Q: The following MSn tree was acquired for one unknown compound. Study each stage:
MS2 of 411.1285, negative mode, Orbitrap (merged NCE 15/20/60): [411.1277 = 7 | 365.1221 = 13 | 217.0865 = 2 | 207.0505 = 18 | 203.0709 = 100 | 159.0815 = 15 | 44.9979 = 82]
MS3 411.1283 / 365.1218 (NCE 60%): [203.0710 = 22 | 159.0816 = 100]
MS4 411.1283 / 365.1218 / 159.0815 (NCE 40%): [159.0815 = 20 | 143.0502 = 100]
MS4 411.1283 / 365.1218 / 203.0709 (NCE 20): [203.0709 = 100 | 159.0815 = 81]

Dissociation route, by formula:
C19H23O10-, minus CH2O2 gives C18H21O8-, minus C7H10O7 gives C11H11O-
C19H23O10-, minus CH2O2 gives C18H21O8-, minus C6H10O5 gives C12H11O3-
1. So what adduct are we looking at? [M+HCOO]-
2. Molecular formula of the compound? C18H22O8
3. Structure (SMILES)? C=C(C)C1Cc2cc(C(=O)OC3OC(CO)C(O)C(O)C3O)ccc2O1
